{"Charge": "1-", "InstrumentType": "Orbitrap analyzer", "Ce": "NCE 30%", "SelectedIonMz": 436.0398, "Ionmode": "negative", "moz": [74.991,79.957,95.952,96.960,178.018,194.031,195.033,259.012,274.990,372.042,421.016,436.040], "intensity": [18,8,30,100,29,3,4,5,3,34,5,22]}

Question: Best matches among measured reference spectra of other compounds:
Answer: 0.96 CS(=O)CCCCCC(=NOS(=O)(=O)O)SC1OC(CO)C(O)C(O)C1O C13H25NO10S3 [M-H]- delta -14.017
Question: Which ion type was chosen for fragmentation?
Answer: [M-H]-
Question: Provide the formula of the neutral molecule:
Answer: C12H23NO10S3
Question: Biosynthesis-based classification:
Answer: Amino acids and Peptides / Amino acid glycosides
Question: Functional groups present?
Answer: alcohol; thioether
Question: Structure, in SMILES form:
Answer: C[S+]([O-])CCCCC(=NOS(=O)(=O)O)SC1OC(CO)C(O)C(O)C1O
Question: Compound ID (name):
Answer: Glucoraphanin
Question: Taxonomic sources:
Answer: Brassica oleracea, Brassica rapa, Raphanus sativus, among others
